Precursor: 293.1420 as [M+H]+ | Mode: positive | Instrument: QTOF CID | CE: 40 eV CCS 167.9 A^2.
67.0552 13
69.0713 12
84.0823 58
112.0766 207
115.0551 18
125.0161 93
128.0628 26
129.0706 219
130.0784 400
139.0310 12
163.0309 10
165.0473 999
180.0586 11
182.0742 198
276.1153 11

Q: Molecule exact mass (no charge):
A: 292.1342
Q: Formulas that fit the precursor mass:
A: C11H18F2N4O3 (+0.1 ppm), C16H21ClN2O (+1.7 ppm), C15H26Cl2O (-4.6 ppm), C11H21ClF4N2 (+6.1 ppm); 26 CHNOPSFCl formulas within 10 ppm
Q: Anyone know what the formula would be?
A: C16H21ClN2O
Q: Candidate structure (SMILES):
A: NC1CCC(C(=O)N2CCCC2c2ccccc2Cl)C1
